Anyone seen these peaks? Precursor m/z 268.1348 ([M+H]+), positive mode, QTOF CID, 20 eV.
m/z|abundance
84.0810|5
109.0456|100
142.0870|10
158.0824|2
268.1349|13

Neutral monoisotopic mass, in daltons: 267.1271. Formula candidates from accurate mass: C7H18FN7OS (-0.9 ppm), C14H18FNO3 (+1.7 ppm), C11H23Cl2N3 (+2.3 ppm), C9H19ClFN5O (+4.9 ppm), C14H21NO2S (-6.6 ppm); 16 CHNOPSFCl formulas within 10 ppm. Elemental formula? C14H18FNO3. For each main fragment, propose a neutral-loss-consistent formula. 142.0870 C7H12NO2+; 109.0456 C7H6F+; 84.0810 C5H10N+. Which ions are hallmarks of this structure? 109.0456 = fluorobenzyl, 84.0810 = tetrahydropyridinium (piperidine type). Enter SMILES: C(O)C(=O)N1CCCC(OCc2ccccc2F)C1. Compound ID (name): 1-[(3S)-3-[(2-fluorophenyl)methoxy]piperidin-1-yl]-2-hydroxyethan-1-one.
